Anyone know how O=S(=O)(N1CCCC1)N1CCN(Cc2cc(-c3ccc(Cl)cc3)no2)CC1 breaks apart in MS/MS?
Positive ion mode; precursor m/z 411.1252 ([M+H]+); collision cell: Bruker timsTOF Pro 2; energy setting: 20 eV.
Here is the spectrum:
163.0538[3];192.0216[3];232.1120[5];276.0902[49];312.0573[3]
340.0522[100];411.1255[60]
